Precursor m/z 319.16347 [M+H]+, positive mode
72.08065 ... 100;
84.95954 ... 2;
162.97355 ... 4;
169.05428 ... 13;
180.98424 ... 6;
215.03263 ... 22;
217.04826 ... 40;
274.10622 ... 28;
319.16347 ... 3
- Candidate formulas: C16H25F2O2P (+0.5 ppm), C18H23FN2S (-1.3 ppm), C20H24ClF (+3.6 ppm); 18 CHNOPSFCl formulas within 5 ppm
- what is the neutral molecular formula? C18H23FN2S
- Annotate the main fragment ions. 274.10622 C16H17FNS+, 217.04826 C13H10FS+, 72.08065 C4H10N+
- Structural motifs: tertiary amine, benzene ring, aryl fluoride
- SMILES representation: CN(C)CCN(C)Cc1ccccc1Sc1ccccc1F
- Name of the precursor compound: N~1~-{2-[(2-fluorophenyl)sulfanyl]benzyl}-N~1~,N~2~,N~2~-trimethyl-1,2-ethanediamine
- Instrument: Orbitrap ID-X
- Energy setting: 30% (normalized)
